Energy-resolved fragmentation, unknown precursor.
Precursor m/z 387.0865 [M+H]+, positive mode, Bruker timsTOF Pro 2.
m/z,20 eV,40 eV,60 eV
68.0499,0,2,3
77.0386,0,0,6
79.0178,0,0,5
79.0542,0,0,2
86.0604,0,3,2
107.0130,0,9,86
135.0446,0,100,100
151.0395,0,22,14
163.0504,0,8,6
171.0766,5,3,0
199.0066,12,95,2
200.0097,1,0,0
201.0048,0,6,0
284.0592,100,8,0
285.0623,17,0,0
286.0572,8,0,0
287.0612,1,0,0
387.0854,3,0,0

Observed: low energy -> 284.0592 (C12H14NO5S+) base peak; high energy -> 135.0446 (C8H7O2+) base peak.
- What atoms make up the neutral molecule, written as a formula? C15H18N2O8S
- Can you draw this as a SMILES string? NC(=O)COC(=O)C1CC(O)CN1S(=O)(=O)c1ccc2c(c1)OCCO2
- Library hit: carbamoylmethyl (2S)-1-(2,3-dihydro-1,4-benzodioxine-6-sulfonyl)-4-hydroxypyrrolidine-2-carboxylate
